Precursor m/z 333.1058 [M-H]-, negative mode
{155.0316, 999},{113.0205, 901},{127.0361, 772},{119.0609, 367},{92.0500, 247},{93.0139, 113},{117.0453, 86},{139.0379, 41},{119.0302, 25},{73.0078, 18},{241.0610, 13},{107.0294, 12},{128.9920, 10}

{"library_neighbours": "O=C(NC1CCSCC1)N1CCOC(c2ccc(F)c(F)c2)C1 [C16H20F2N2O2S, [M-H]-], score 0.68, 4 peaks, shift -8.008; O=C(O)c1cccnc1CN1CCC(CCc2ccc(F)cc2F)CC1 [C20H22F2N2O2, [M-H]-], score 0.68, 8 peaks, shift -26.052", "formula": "C17H16F2N2O3", "fragments": "155.0316 C8H5F2O-; 139.0379 C8H5F2-; 127.0361 C7H5F2-; 119.0609 C7H7N2-; 117.0453 C7H5N2-; 113.0205 C6H3F2-; 93.0139 C6H2F-; 92.0500 C6H6N-", "smiles": "O=C(O)c1cccnc1CN1CCOC(c2ccc(F)c(F)c2)C1", "instrument": "Bruker timsTOF Pro 2", "collision_energy": "40 eV", "ccs": "183.8"}
